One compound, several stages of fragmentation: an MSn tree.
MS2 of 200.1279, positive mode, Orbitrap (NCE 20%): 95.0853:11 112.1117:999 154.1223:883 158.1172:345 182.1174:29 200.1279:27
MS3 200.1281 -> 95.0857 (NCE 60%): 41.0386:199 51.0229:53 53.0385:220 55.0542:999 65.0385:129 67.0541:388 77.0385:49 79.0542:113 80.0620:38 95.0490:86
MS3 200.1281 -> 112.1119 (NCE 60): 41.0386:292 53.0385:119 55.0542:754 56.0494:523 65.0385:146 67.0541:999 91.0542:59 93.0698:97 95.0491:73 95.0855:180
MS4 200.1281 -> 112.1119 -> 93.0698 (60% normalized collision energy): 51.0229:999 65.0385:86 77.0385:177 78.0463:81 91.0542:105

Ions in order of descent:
C10H18NO3+ -(C3H7NO3)-> C7H11+
C10H18NO3+ -(C3H4O3)-> C7H14N+ -(H5N)-> C7H9+
Adduct: [M+H]+
Formula: C10H17NO3
Smiles: CC(=O)NC1(C(=O)O)CCC(C)CC1
